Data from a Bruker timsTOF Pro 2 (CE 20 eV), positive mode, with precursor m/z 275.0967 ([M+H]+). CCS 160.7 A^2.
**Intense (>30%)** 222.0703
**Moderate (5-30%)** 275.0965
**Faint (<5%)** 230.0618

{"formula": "C13H14N4OS", "fragments": "222.0703 C10H12N3OS+", "groups": "methoxy, nitrile, thioether, benzene ring", "smiles": "COc1ccc(-c2nnc(SCCC#N)n2C)cc1"}
